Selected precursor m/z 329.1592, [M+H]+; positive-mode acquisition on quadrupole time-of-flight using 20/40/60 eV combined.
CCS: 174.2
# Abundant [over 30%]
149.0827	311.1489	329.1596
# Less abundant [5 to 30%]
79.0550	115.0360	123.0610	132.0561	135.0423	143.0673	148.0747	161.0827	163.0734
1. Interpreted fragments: 311.1489 C15H18F3N4+; 163.0734 C8H10F3+; 161.0827 C8H9N4+; 149.0827 C7H9N4+; 135.0423 C6H6F3+; 132.0561 C7H6N3+
2. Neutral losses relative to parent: H2O (water) to 311.1489
3. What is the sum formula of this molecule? C15H19F3N4O
4. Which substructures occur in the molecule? alcohol; aniline nitrogen; pyrazole; trifluoromethyl
5. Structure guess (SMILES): Cc1cc2c(NCC3(O)CCCC(C(F)(F)F)C3)nccn2n1
